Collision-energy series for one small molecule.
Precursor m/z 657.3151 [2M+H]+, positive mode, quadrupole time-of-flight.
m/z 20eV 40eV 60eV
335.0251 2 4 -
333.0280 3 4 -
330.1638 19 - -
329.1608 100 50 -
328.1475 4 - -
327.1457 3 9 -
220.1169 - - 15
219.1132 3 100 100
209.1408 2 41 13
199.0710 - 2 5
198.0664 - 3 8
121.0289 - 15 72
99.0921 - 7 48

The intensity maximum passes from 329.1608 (C17H21N4O3+) at low energy to 219.1132 (C12H15N2O2+) at high energy.
Formula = C17H20N4O3
Smiles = Oc1ccc(C(=O)N2CCN(Cc3nc(C4CC4)no3)CC2)cc1
Name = 4-{4-[(3-cyclopropyl-1,2,4-oxadiazol-5-yl)methyl]piperazine-1-carbonyl}phenol
